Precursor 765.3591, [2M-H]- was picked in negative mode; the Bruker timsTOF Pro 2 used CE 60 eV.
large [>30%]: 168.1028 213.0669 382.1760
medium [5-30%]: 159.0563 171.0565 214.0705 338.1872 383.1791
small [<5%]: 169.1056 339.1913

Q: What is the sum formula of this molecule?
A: C21H25N3O4
Q: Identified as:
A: 1-[4-(4-oxo-3,4-dihydroquinazolin-2-yl)butanoyl]-octahydro-1H-indole-2-carboxylic acid
Q: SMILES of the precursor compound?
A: O=C(O)C1CC2CCCCC2N1C(=O)CCCc1nc2ccccc2c(=O)[nH]1
